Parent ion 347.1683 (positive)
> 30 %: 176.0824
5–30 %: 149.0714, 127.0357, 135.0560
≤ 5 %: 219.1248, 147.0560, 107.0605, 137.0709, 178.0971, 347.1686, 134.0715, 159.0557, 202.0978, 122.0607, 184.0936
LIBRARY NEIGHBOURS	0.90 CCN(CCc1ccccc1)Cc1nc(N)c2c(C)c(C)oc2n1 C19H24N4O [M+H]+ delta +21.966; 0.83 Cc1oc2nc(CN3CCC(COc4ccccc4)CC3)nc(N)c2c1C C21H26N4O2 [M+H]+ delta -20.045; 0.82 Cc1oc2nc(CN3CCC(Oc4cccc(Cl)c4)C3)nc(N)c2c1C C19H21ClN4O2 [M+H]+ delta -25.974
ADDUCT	[M+H]+
FORMULA	C18H20F2N4O
PRECURSOR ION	C18H21F2N4O+
FRAGMENTS	219.1248 C11H15N4O+; 176.0824 C9H10N3O+; 149.0714 C8H9N2O+; 127.0357 C7H5F2+
SMILES	CCN(Cc1nc(N)c2c(C)c(C)oc2n1)Cc1c(F)cccc1F
NAME	2-({[(2,6-difluorophenyl)methyl](ethyl)amino}methyl)-5,6-dimethylfuro[2,3-d]pyrimidin-4-amine
INSTRUMENT	Bruker timsTOF Pro 2
COLLISION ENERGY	40 eV
CCS	178.0
